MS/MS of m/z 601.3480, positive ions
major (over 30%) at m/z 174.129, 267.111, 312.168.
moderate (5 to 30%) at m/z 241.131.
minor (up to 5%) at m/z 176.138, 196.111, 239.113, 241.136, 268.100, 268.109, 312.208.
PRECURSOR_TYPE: [2M+Na]+. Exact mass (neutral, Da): 289.1790. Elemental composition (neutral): C16H23N3O2. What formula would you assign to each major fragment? 312.168 C16H23N3NaO2+, 267.111 C14H16N2NaO2+, 241.131 C13H18N2NaO+, 196.111 C12H15NNa+, 174.129 C12H16N+. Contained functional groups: amide; imide; tertiary amine; urea; benzene ring; pyrrolidine. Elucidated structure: CCNC(=O)NC(=O)C(C)N1CCC(c2ccccc2)C1. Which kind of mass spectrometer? Bruker timsTOF Pro 2. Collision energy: 40 eV. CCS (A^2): 255.4.
